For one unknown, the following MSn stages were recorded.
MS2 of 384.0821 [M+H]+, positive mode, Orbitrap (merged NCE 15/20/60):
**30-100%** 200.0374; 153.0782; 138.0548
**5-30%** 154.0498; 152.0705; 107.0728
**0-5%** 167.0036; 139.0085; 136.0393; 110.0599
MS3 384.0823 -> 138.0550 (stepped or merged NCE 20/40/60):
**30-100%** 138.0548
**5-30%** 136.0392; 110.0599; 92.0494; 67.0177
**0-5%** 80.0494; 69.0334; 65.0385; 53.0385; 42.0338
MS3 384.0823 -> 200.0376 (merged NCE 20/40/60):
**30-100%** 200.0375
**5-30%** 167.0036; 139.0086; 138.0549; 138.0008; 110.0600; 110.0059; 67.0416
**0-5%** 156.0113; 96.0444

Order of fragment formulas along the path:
C16H16F2N3O4S+ -(C9H8F2N2O2S)-> C7H8NO2+
C16H16F2N3O4S+ -(C8H6F2N2O)-> C8H10NO3S+
1. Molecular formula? C16H15F2N3O4S
2. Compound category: Benzimidazoles / Sulfinylbenzimidazoles
3. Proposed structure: COc1c(OC)ccnc1C[S+]([O-])c1nc2ccc(OC(F)F)cc2[nH]1
4. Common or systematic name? pantoprazole
